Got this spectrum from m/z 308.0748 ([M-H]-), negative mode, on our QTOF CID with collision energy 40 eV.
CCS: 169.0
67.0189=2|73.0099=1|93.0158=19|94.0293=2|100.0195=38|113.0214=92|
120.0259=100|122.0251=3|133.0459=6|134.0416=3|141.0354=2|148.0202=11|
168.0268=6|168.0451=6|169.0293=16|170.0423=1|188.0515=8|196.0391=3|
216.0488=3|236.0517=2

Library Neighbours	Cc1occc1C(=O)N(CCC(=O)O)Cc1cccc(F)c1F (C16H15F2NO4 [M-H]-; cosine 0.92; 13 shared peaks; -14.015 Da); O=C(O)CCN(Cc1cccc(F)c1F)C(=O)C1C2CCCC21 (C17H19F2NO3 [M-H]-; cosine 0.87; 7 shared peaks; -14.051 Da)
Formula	C15H13F2NO4
Precursor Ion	C15H12F2NO4-
Fragments	188.0515 C11H7FNO-, 168.0268 C8H4F2NO-, 148.0202 C8H3FNO-, 120.0259 C7H3FN-, 113.0214 C6H3F2-
Smiles	O=C(O)CCN(Cc1cccc(F)c1F)C(=O)c1ccoc1
